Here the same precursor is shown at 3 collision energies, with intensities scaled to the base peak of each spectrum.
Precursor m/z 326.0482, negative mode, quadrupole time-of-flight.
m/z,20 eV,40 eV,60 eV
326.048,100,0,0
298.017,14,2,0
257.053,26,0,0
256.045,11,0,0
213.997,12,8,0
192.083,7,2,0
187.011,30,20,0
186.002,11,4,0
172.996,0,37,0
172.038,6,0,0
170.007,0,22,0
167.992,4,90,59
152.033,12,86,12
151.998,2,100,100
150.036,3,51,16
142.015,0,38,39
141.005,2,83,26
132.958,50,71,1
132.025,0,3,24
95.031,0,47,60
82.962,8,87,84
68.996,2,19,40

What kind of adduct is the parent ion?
[M-H]-
Formula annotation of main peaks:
298.017 C10H8F4NO3S-, 257.053 C11H12FNO3S-, 256.045 C11H11FNO3S-, 213.997 C8H5FNO3S-, 187.011 C7H6FNO2S-, 172.996 C6H4FNO2S-, 167.992 C7H3FNOS-, 150.036 C8H5FNO-
Deduce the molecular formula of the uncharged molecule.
C12H13F4NO3S
Identify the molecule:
1-{[(4-fluoro-2-trifluoromethanesulfonylphenyl)amino]methyl}cyclobutan-1-ol
Compound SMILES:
O=S(=O)(c1cc(F)ccc1NCC1(O)CCC1)C(F)(F)F
